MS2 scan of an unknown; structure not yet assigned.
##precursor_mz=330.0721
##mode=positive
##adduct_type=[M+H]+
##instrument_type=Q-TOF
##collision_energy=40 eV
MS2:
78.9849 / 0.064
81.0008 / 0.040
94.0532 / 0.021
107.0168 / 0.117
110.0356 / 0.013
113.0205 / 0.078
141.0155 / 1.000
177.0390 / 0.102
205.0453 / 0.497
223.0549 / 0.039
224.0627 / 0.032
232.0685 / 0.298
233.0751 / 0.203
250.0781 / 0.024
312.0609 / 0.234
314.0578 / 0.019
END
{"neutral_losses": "H2O (water) to 312.0609", "formula": "C13H13F2N3O3S", "groups": "amide, benzene ring, pyrazole, aryl fluoride", "smiles": "CS(=O)(=O)CCn1ccc(NC(=O)c2ccc(F)c(F)c2)n1"}
